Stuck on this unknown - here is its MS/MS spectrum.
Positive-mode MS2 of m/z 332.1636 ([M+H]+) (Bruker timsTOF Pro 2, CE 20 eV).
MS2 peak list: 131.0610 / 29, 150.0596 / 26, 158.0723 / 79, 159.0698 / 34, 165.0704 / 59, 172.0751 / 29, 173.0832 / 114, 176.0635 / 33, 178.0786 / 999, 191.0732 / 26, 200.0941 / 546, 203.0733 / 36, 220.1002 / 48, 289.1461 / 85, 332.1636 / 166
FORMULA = C15H18FN7O
RDBE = 10
SMILES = Cc1nnnn1-c1cc(NCc2noc(CC(C)C)n2)ccc1F
